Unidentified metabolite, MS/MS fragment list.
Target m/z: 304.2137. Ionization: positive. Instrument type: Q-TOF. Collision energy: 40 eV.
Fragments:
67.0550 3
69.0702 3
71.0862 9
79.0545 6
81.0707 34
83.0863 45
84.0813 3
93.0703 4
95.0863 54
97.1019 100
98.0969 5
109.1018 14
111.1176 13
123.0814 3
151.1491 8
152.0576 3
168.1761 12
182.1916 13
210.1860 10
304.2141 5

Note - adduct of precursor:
[M+H]+
So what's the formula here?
C16H25N5O
Resolved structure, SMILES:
CCC(C)(C)C1CCC(NC(=O)Cn2cnc(C#N)n2)CC1
